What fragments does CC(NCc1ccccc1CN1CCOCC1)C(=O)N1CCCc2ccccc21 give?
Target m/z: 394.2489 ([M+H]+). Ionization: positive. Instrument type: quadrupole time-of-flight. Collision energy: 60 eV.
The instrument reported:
* (77.0388, 5)
* (79.0544, 5)
* (103.0545, 4)
* (105.0702, 100)
* (118.0651, 3)
* (146.0969, 28)
* (190.1229, 13)
CCS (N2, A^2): 194.3
